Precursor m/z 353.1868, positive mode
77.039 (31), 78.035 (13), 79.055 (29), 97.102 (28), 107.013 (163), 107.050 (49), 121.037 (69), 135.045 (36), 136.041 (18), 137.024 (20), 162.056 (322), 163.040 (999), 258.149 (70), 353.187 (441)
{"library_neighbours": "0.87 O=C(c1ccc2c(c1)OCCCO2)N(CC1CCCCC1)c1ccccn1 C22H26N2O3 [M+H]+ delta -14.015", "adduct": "[M+H]+", "formula": "C21H24N2O3", "fragments": "258.149 C16H20NO2+, 163.040 C9H7O3+, 162.056 C9H8NO2+, 135.045 C8H7O2+, 107.050 C7H7O+, 107.013 C6H3O2+, 77.039 C6H5+", "diagnostic_ions": "77.039 = phenyl", "groups": "amide; benzene ring; pyridine", "smiles": "O=C(c1cccc2c1OCCO2)N(CC1CCCCC1)c1ccccn1", "instrument": "Bruker timsTOF Pro 2", "collision_energy": "20/40/60 eV combined", "ccs": "185.4"}
